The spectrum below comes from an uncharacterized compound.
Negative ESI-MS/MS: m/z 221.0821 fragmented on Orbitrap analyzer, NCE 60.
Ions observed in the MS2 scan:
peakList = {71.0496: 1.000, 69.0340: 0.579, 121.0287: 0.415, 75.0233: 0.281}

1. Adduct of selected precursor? [M-H]-
2. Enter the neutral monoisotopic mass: 222.0892
3. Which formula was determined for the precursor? C12H13O4-
4. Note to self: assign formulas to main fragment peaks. 71.0496 C4H7O-, 69.0340 C4H5O-
5. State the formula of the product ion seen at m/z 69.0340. C4H5O-
6. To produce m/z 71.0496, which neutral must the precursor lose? C8H6O3
7. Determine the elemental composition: C12H14O4
8. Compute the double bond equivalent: 6
9. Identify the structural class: Benzenoids / Benzene and substituted derivatives
10. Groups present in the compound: carboxylic acid, ester, benzene ring
11. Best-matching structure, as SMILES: CCCCOC(=O)c1ccccc1C(=O)O
12. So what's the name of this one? Monobutyl phthalate
13. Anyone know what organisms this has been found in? Oecophylla smaragdina
